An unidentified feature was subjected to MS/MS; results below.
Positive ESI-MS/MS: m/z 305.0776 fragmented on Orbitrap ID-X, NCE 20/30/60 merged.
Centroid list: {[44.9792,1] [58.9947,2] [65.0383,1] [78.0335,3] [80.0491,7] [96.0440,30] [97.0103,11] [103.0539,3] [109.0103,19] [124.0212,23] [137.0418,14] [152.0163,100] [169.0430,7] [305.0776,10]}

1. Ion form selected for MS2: [M+H]+
2. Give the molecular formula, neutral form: C15H16N2OS2
3. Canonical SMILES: CSc1ncccc1C(=O)NCC1(c2ccsc2)CC1
4. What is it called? 2-(methylsulfanyl)-N-{[1-(thiophen-3-yl)cyclopropyl]methyl}pyridine-3-carboxamide
